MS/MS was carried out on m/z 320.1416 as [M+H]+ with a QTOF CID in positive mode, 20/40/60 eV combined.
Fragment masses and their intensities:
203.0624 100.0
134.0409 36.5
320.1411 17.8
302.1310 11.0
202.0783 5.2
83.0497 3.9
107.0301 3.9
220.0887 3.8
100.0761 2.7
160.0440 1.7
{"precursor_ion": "C16H19FN3O3+", "fragments": "302.1310 C16H17FN3O2+; 220.0887 C11H11FN3O+; 203.0624 C11H8FN2O+; 202.0783 C11H9FN3+; 83.0497 C5H7O+", "formula": "C16H18FN3O3", "rdbe": "9", "smiles": "Cn1nc(C(=O)NC2CCOCC2O)cc1-c1ccc(F)cc1"}
